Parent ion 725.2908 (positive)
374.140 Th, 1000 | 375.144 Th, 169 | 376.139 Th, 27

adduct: [2M+Na]+
neutral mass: 351.1504
formula: C18H25NO4S
rdbe: 7
instrument: Bruker timsTOF Pro 2
collision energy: 20/40/60 eV combined
ccs: 274.3
